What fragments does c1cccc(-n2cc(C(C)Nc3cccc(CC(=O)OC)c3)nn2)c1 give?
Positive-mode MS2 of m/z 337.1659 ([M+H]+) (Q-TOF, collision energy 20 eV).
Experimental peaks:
BIG PEAKS: 144.081 [C10H10N+] | MID-SIZE PEAKS: 104.050 [C7H6N+]	216.102 | SMALL PEAKS: 143.073 [C10H9N+]	156.081 [C11H10N+]	172.087 [C10H10N3+]	337.167 [C19H21N4O2+]
